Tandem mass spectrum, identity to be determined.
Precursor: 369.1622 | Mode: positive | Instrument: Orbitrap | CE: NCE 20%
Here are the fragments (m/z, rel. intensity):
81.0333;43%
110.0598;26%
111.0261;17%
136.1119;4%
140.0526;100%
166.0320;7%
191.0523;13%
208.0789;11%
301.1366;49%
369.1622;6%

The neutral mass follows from [M+H]+ as 369.1622 - 1.0073 = 368.1549 Da.
40 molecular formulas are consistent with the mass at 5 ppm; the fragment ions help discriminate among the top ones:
C13H28N4O4S2 -0.7 ppm, 89%
C11H22F2N8O2S -1.4 ppm, 95%
C14H21FN8OS +1.7 ppm, 100%
C21H24N2O2S -2.5 ppm, 100%
C12H26FN6O2PS -2.8 ppm, 95%
Tied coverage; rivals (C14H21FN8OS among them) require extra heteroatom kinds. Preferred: C21H24N2O2S, -2.5 ppm, RDBE 11.
Interpreting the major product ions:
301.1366 C17H21N2OS+, loss of C4H4O
140.0526 C7H10NS+, loss of C14H15NO2
111.0261 C6H7S+, loss of C15H18N2O2
110.0598 C6H8NO+, loss of C15H17NOS
81.0333 C5H5O+, loss of C16H20N2OS
Possible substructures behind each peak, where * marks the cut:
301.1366 *CN(CCc1cccs1)C(=O)NCCCc1ccccc1
140.0526 *CN(*)CCc1cccs1
111.0261 *CCc1cccs1
110.0598 *CN(*)Cc1ccco1
This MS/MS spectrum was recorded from O=C(NCCCc1ccccc1)N(CCc1cccs1)Cc1ccco1, which has the formula C21H24N2O2S.
